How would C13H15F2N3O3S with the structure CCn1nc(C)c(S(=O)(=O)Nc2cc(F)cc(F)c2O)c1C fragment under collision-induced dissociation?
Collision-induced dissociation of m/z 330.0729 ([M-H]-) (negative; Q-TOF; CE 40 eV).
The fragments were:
intense (> 30 %): 123.0929 [C7H11N2-]
moderate (5–30 %): 95.0609 [C5H7N2-], 187.0548 [C7H11N2O2S-]
CCS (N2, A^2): 178.5
